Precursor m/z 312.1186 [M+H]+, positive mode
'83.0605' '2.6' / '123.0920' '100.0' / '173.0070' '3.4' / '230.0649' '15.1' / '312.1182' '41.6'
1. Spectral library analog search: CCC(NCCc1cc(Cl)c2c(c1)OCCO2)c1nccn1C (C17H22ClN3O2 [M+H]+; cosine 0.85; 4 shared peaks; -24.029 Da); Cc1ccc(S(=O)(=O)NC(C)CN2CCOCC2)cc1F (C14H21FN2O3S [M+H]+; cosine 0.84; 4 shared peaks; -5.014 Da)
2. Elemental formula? C14H18FN3O2S
3. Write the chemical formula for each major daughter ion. 230.0649 C10H13FNO2S+, 173.0070 C7H6FO2S+, 123.0920 C7H11N2+
4. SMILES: Cc1cc(F)cc(S(=O)(=O)NC(C)(C)c2cnn(C)c2)c1
5. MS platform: Bruker timsTOF Pro 2
6. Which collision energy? 20 eV
7. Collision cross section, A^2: 175.4
